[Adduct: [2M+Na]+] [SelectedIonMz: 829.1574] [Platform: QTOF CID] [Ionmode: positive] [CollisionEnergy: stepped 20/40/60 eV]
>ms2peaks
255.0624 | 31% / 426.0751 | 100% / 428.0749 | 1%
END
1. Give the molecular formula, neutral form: C18H17N3O6S
2. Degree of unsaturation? 12
